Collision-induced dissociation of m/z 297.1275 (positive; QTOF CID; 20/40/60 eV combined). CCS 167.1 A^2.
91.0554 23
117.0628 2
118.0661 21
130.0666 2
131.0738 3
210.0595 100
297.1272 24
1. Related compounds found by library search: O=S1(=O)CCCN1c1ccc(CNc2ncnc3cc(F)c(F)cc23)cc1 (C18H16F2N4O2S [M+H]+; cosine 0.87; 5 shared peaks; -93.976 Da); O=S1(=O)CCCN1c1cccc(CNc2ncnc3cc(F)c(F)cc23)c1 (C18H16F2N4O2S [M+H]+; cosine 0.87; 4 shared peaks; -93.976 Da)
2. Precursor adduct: [M+H]+
3. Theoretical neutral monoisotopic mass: 296.1195
4. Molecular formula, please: C14H20N2O3S
5. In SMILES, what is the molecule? O=S1(=O)CCCN1c1cccc(CNC2CCOC2)c1
6. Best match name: 2-(3-{[(oxolan-3-yl)amino]methyl}phenyl)-1lambda6,2-thiazolidine-1,1-dione
